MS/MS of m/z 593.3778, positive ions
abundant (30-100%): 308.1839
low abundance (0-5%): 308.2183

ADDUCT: [2M+Na]+
NEUTRAL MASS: 285.1940
FORMULA: C15H27NO4
INSTRUMENT: Bruker timsTOF Pro 2
COLLISION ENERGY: 60 eV
CCS: 241.2
